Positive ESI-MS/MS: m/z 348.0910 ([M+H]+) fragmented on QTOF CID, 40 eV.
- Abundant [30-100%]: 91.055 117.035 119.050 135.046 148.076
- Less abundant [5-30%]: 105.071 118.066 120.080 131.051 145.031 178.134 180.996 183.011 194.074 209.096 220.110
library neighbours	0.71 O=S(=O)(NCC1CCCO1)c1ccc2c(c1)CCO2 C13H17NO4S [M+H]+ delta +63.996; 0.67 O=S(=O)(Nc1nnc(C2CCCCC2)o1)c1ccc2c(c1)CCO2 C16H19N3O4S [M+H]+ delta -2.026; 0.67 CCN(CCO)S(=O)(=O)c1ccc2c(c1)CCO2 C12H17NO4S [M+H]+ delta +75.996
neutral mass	347.0827
candidate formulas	C10H14F5N5OS (-0.6 ppm), C18H13N5OS (-1.0 ppm), C12H16Cl2FN7 (+2.6 ppm), C17H17NO5S (+2.8 ppm), C9H21N3O7S2 (+4.7 ppm); 83 CHNOPSFCl formulas within 10 ppm
formula	C17H17NO5S
fragments	183.011 C8H7O3S+; 148.076 C9H10NO+; 120.080 C8H10N+; 119.050 C8H7O+; 118.066 C8H8N+; 117.035 C8H5O+; 105.071 C8H9+; 91.055 C7H7+
diagnostic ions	91.055 = benzyl/tropylium
smiles	O=C(O)c1cccc(CCNS(=O)(=O)c2ccc3c(c2)CCO3)c1
name	3-[2-(2,3-dihydro-1-benzofuran-5-sulfonamido)ethyl]benzoic acid
